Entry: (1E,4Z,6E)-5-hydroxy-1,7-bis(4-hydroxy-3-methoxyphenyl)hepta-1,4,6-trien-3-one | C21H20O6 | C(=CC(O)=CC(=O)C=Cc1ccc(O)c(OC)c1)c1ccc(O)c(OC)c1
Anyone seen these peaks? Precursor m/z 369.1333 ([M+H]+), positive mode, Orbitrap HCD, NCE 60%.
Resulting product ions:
89.0383	248
117.0333	789
136.0517	84
145.0283	999
146.0362	73
149.0597	240
161.0597	67
177.0548	212
